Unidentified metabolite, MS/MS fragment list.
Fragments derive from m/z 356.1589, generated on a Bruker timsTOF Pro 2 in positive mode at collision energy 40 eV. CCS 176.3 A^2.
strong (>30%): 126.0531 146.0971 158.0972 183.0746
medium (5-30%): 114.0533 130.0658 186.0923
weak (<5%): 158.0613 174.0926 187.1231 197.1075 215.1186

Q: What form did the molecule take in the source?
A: [M+H]+
Q: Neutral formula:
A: C17H20F3N3O2
Q: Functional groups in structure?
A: amide; lactam; tertiary amine; benzene ring; trifluoromethyl
Q: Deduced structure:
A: CN(CC(F)(F)F)C(=O)CN1CC(=O)Nc2cccc3c2C1CCC3
